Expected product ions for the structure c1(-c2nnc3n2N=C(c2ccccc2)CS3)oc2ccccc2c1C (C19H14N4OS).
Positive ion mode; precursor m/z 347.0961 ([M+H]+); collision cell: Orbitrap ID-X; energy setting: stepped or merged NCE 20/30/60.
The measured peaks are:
mz,intensity,formula
43.029,2,
59.990,7,
87.001,7,
91.054,3,C7H7+
103.054,4,C8H7+
104.049,2,C7H6N+
131.049,8,C9H7O+
146.060,4,
156.044,3,
157.052,12,
158.060,12,
172.063,5,
185.071,6,
216.035,22,
244.054,100,C12H10N3OS+
247.087,2,
347.096,67,C19H15N4OS+
